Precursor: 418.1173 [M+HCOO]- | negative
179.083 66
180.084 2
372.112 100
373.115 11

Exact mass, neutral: 373.1193. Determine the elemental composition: C19H20ClN3O3. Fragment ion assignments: 372.112 C19H19ClN3O3-, 179.083 C9H11N2O2-. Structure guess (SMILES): O=C(NC1CCc2c(Cl)cccc21)N1CCN(C(=O)c2ccco2)CC1. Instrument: Bruker timsTOF Pro 2. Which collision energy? 20 eV. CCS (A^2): 275.7.
